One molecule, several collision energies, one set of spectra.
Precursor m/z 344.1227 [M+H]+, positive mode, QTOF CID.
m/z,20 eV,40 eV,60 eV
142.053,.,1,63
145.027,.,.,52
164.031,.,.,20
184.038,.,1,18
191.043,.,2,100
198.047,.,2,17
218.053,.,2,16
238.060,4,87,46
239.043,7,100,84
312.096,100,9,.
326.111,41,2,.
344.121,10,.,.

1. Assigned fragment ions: 326.111 C15H15F3N3O2+; 312.096 C14H13F3N3O2+; 239.043 C11H6F3N2O+; 238.060 C11H7F3N3+; 218.053 C11H6F2N3+; 145.027 C7H4F3+; 142.053 C9H6N2+
2. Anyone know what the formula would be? C15H16F3N3O3
3. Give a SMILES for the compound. COCC(CO)NC(=O)c1ccn(-c2cccc(C(F)(F)F)c2)n1
4. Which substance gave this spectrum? N-(1-hydroxy-3-methoxypropan-2-yl)-1-[3-(trifluoromethyl)phenyl]-1H-pyrazole-3-carboxamide
